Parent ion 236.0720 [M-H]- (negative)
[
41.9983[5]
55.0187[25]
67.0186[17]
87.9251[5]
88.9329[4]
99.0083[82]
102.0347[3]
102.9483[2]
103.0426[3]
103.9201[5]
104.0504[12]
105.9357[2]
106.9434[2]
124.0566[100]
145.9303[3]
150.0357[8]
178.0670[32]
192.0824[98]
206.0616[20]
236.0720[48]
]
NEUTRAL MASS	237.0801
FORMULA	C12H12FNO3
DIAGNOSTIC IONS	41.9983 = cyanate
SMILES	Cc1ccc(N2CC(C(=O)O)CC2=O)cc1F
INSTRUMENT	Orbitrap ID-X, MSn scans merged into one pseudo-MS2
COLLISION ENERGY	stepped or merged NCE 20/30/40/60
